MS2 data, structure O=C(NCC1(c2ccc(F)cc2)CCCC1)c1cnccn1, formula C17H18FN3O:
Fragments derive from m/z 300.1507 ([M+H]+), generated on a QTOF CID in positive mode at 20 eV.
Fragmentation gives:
300.152 (40)(C17H19FN3O+) 177.108 (33)(C12H14F+) 135.062 (5)(C9H8F+) 124.051 (84)(C5H6N3O+) 109.045 (100)(C7H6F+) 107.024 (13)(C5H3N2O+) 81.070 (6)(C6H9+) 79.029 (4)(C4H3N2+)
